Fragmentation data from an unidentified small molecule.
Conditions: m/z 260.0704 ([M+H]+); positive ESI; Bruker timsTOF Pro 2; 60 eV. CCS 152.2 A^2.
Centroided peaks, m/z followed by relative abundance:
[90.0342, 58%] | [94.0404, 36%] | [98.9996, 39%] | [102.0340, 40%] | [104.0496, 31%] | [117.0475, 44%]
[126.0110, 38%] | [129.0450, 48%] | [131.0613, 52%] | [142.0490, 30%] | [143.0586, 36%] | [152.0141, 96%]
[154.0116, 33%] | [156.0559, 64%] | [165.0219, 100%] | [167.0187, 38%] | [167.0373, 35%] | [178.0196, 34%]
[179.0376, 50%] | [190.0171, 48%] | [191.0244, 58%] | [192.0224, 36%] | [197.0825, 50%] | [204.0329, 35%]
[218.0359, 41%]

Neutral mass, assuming [M+H]+: 260.0704 - 1.0073 = 259.0631 Da.
34 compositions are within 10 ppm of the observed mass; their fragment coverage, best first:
C7H7F2N7O2 +0.8 ppm, 82%
C12H10ClN5 +2.5 ppm, 82%
C8H11FN5O2P -1.2 ppm, 79%
Parsimony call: C12H10ClN5 (+2.5 ppm, RDBE 10) beats C7H7F2N7O2, which covers the fragments equally but needs more heteroatom kinds.
Fragment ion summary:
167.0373 C8H8ClN2+, loss of C4H3N3
165.0219 C8H6ClN2+, loss of C4H5N3
152.0141 C7H5ClN2+, loss of C5H6N3
131.0613 C8H7N2+, loss of C4H4ClN3
129.0450 C8H5N2+, loss of C4H6ClN3
94.0404 C4H4N3+, loss of C8H7ClN2
Each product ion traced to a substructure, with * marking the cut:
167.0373 *c1nc2cccc(Cl)c2n1C
165.0219 *c1nc2cccc(Cl)c2n1C
152.0141 *c1nc2cccc(Cl)c2n1*
131.0613 *c1cccc2nc(*)n(C)c12
The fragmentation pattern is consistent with Cn1c(-c2nccnc2N)nc2cccc(Cl)c21, formula C12H10ClN5.
